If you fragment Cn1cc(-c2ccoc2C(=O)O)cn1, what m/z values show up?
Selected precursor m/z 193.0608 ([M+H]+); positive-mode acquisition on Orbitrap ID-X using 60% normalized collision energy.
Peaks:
```
42.0338 ... 12
51.0228 ... 11
65.0384 ... 21
78.0336 ... 19
92.0493 ... 12
119.0602 ... 100
134.0236 ... 14
160.0267 ... 8
```
